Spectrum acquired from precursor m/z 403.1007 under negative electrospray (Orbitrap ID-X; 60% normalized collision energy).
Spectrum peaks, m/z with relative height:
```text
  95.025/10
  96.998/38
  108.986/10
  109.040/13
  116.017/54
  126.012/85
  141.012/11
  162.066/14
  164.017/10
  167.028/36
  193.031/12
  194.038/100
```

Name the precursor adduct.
[M-H]-
What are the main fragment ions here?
194.038 C10H9ClNO-, 167.028 C9H8ClO-, 116.017 C4H6NOS-, 108.986 C4HN2S-, 96.998 C4H3NS-
The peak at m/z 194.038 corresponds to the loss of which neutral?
C9H11N3OS
Formula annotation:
C19H21ClN4O2S
Structure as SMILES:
O=C(CCCSc1ccc(NC(=O)C2CC2)nn1)NCc1ccccc1Cl
